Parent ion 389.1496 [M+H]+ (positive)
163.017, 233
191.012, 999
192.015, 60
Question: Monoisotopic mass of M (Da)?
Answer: 388.1410
Question: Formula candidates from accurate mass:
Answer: C18H20F4N2O3 (+3.4 ppm), C15H25Cl2F3N4 (+3.8 ppm), C12H26ClFN6O3S (-9.4 ppm); 124 CHNOPSFCl formulas within 10 ppm
Question: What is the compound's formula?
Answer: C18H20F4N2O3
Question: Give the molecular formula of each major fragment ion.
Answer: 163.017 C7H3F4+
Question: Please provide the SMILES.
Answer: O=C(c1cc(C(F)(F)F)ccc1F)N1CCCC(C(=O)N2CCOCC2)C1
Question: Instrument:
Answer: Bruker timsTOF Pro 2
Question: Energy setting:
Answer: 60 eV
Question: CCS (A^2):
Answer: 186.8
